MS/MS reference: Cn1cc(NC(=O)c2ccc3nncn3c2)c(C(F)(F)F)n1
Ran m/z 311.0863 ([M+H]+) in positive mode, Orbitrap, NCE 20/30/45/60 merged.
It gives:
291.0803	100
311.0862	85
271.0739	44
229.0519	15
201.0568	12
169.0506	9
136.0502	8
118.0396	8
196.0614	7
160.0302	6
251.0674	5
181.0507	5
154.0397	5
168.0554	5
42.0337	4
174.0461	4
143.0726	4
133.0193	3
147.0350	3
182.0458	3
